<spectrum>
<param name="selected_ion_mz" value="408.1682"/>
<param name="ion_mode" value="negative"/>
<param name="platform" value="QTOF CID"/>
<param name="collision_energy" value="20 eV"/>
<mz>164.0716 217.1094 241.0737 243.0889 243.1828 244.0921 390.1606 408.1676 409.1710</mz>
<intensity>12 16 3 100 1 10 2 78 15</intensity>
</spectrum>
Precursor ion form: [M-H]-. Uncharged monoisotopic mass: 409.1750. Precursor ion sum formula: C21H22N5O4-. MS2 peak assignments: 243.0889 C12H11N4O2-, 217.1094 C11H13N4O-, 164.0716 C9H10NO2-. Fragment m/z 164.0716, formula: C9H10NO2-. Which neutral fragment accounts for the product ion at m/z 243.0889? C9H11NO2. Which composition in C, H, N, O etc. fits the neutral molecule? C21H23N5O4. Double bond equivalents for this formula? 13. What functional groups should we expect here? ester, amide, methoxy, benzene ring, pyrazole, pyrimidine. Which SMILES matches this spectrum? COC(=O)c1ccc(C)c(NC(=O)CCc2c(C)nc3c(C(N)=O)cnn3c2C)c1.
